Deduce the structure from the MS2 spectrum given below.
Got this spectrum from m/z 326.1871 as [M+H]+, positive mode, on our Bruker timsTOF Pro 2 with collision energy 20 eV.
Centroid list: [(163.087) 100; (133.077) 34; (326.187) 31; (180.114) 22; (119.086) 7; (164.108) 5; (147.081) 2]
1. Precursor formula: C19H24N3O2+
2. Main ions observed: 180.114 C9H14N3O+, 163.087 C9H11N2O+, 133.077 C8H9N2+
3. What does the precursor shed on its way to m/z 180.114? C10H10O
4. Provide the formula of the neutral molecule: C19H23N3O2
5. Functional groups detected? amide, benzene ring, pyrimidine
6. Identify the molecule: 3-(2-methylphenyl)-N-[4-(pyrimidin-2-yl)oxan-4-yl]propanamide
7. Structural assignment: Cc1ccccc1CCC(=O)NC1(c2ncccn2)CCOCC1
